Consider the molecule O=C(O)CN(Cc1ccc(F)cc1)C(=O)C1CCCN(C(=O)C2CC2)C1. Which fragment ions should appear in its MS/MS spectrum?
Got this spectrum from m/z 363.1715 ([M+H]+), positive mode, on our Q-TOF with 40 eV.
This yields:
295.145;4 <C15H20FN2O3+>
185.093;6
180.103;14
152.107;38 <C9H14NO+>
130.087;4 <C6H12NO2+>
112.076;81 <C6H10NO+>
110.060;6 <C6H8NO+>
109.045;100 <C7H6F+>
84.082;97 <C5H10N+>
83.029;3
69.035;6 <C4H5O+>
